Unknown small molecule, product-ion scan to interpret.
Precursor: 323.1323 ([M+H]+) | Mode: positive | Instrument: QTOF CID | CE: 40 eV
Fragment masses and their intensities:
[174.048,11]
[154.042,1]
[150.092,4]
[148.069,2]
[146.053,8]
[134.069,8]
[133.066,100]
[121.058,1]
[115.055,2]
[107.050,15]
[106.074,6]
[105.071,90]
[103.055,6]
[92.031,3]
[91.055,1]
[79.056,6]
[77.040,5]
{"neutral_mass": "322.1241", "fragments": "174.048 C6H6F2N3O+; 150.092 C9H12NO+; 146.053 C5H6F2N3+", "formula": "C15H16F2N4O2", "rdbe": "9", "smiles": "O=C(Nc1cnn(CC(F)F)c1)NC1COc2ccccc2C1"}
